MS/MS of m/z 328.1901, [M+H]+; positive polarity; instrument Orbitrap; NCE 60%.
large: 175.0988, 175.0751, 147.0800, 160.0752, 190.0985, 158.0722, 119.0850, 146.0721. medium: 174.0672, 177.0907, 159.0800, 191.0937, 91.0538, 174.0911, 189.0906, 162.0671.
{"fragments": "190.0985 C12H14O2+, 175.0988 C11H13NO+, 175.0751 C11H11O2+, 160.0752 C10H10NO+, 158.0722 C11H10O+, 147.0800 C10H11O+, 146.0721 C10H10O+, 119.0850 C9H11+", "formula": "C20H25NO3", "smiles": "CCc1ccc(OCC2NCCc3cc(OC)c(OC)cc32)cc1"}
